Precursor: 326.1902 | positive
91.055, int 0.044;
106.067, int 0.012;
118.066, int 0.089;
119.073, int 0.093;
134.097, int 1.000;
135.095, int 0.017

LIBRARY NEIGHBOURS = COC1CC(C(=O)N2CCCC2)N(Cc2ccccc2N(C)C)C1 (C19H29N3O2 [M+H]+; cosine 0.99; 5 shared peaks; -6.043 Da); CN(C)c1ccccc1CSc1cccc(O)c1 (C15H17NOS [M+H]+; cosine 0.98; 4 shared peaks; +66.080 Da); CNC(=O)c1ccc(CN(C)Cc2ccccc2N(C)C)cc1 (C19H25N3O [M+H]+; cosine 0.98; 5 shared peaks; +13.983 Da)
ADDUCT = [M+H]+
FORMULA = C16H27N3O2S
FRAGMENTS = 134.097 C9H12N+; 119.073 C8H9N+; 118.066 C8H8N+
SMILES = CN(C)c1ccccc1CN1CCC(N(C)S(C)(=O)=O)CC1
NAME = N-(1-{[2-(dimethylamino)phenyl]methyl}piperidin-4-yl)-N-methylmethanesulfonamide
INSTRUMENT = Bruker timsTOF Pro 2
COLLISION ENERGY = 40 eV
CCS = 173.5
